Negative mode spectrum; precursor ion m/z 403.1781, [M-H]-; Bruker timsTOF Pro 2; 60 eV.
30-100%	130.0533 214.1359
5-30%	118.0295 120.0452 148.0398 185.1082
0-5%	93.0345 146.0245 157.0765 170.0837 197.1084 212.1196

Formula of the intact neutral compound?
C23H24N4O3
What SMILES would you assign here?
O=C(CN1C(=O)COc2ccccc21)N1CCC(Cc2nc3ccccc3[nH]2)CC1
